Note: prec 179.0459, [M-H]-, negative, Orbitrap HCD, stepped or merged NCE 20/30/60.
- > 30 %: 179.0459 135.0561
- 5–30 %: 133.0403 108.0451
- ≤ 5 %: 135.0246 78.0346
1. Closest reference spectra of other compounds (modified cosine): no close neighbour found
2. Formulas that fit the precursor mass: C6H10F2N2S (-0.6 ppm), C8H8N2O3 (-1.8 ppm)
3. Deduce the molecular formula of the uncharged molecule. C8H8N2O3
4. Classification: Amino acids, peptides, and analogues
5. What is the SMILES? O=C(O)CNC(=O)c1cccnc1
6. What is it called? Nicotinuric acid
